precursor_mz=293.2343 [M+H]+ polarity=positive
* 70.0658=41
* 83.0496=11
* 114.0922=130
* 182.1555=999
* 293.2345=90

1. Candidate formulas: C13H29FN4O2 (-1.5 ppm), C16H28N4O (+2.4 ppm), C14H33N2O2P (-3.2 ppm), C15H33ClN2O (-3.8 ppm), C13H32N4OS (-9.1 ppm); 7 CHNOPSFCl formulas within 10 ppm
2. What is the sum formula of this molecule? C16H28N4O
3. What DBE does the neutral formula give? 5
4. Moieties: tertiary amine
5. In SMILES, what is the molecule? CCc1nnc(CN(CC2CCCO2)C2CCCC2)n1C
6. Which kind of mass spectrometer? Bruker timsTOF Pro 2
7. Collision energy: stepped 20/40/60 eV
8. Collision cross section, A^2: 173.5
